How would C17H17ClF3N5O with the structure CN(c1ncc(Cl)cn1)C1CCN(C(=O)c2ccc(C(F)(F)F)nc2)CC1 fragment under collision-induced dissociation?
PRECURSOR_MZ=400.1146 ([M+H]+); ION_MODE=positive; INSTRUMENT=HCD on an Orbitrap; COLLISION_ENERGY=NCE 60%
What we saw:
91.0538:4  144.0317:8  146.0208:3 [C6H3F3N+]  164.0312:25  174.0157:100 [C7H3F3NO+]  203.0423:3 [C8H6F3N2O+]
